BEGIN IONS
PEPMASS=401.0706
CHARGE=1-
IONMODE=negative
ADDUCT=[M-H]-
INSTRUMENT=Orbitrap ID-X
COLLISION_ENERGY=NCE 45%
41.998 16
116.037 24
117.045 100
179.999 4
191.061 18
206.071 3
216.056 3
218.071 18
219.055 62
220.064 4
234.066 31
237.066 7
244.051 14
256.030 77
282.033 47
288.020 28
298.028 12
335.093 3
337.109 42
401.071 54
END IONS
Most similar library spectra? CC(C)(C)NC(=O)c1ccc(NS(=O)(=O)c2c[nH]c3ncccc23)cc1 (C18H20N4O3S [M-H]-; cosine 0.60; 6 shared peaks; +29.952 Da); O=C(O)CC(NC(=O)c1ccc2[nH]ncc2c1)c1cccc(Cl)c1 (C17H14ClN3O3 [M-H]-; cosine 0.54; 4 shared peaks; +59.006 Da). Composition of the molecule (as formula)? C21H14N4O3S. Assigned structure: c1ccccc1-c1noc(-c2cccc(S(=O)(=O)Nc3ccc(C#N)cc3)c2)n1. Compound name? N-(4-CYANOPHENYL)-3-(3-PHENYL-1,2,4-OXADIAZOL-5-YL)BENZENE-1-SULFONAMIDE.
